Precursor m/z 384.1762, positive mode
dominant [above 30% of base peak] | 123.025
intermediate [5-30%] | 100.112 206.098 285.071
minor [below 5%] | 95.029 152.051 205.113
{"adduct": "[M+H]+", "formula": "C18H26FN3O3S", "fragments": "285.071 C12H14FN2O3S+; 206.098 C12H13FNO+; 123.025 C7H4FO+; 100.112 C6H14N+", "smiles": "CC1CCCN(S(=O)(=O)NC2CCN(C(=O)c3ccccc3F)CC2)C1", "name": "N-[1-(2-fluorobenzoyl)piperidin-4-yl]-3-methylpiperidine-1-sulfonamide", "instrument": "Bruker timsTOF Pro 2", "collision_energy": "40 eV", "ccs": "183.6"}
